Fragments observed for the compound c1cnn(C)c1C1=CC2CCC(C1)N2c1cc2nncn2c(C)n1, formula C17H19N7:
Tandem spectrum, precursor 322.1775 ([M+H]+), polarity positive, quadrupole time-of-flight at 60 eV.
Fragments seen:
77.039   15
82.041   41
91.055   100 C7H7+
95.061   86
106.066   13 C7H8N+
107.048   19
107.061   17 C6H7N2+
109.052   65
115.055   29
117.058   39 C8H7N+
130.066   44 C9H8N+
144.081   14 C10H10N+
145.077   21 C9H9N2+
147.092   15 C9H11N2+
157.077   42 C10H9N2+
158.084   30 C10H10N2+
159.093   14 C10H11N2+
173.108   22 C11H13N2+
Collision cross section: 181.6
